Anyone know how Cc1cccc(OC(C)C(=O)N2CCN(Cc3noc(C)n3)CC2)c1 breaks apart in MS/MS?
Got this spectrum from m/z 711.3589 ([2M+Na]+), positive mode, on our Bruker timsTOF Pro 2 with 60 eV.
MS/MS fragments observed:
Dominant [above 30% of base peak]: 261.1595 | Intermediate [5-30%]: 126.1181,135.0786,135.0832 | Minor [below 5%]: 83.0590,84.0685,125.0709,125.1062,262.1571
Ion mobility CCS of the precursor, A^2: 275.0
